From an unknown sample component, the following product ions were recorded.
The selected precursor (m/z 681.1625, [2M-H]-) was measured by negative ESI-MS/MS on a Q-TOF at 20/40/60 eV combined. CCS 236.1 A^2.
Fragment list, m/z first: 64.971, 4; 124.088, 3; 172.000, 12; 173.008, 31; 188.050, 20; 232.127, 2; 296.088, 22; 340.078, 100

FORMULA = C14H16FN3O4S
SMILES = CCN(c1cnn(C)c1)S(=O)(=O)c1cc(F)c(C)c(C(=O)O)c1
